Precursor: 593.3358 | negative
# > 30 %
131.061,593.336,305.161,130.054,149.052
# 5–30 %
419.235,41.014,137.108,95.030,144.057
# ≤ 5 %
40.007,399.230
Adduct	[M-H]-
Neutral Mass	594.3442
Candidate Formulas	C31H43FN8O3 (-1.9 ppm), C26H54F3N2O5PS (-2.1 ppm), C32H47N6O3P (-2.8 ppm), C22H46N10O9 (-3.1 ppm), C25H50N6O8S (+3.4 ppm); 153 CHNOPSFCl formulas within 5 ppm
Formula	C31H43FN8O3
Fragments	419.235 C24H28FN6-; 399.230 C24H27N6-; 137.108 C8H13N2-; 131.061 C8H7N2-; 95.030 C6H4F-
Smiles	C(COCCNC(=O)Cc1ccc(Nc2nc(NCc3ccc(F)cc3)nc(NCC3CCCCC3)n2)cc1)OCCN
Name	AP-III-a4
Instrument	Orbitrap ID-X, MSn scans merged into one pseudo-MS2
Collision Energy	stepped or merged NCE 20/40/45/60
